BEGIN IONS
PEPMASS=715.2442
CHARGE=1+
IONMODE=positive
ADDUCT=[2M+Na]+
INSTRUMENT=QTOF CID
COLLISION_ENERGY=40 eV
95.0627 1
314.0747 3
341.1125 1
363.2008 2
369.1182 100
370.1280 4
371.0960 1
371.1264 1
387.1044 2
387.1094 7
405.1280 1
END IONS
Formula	C16H18N4O5
Smiles	c12cc(CN(C)C(=O)c3cn(C4COCC4O)nn3)ccc1OCO2
Name	N-[(1,3-dioxaindan-5-yl)methyl]-1-[(3R,4S)-4-hydroxyoxolan-3-yl]-N-methyl-1H-1,2,3-triazole-4-carboxamide
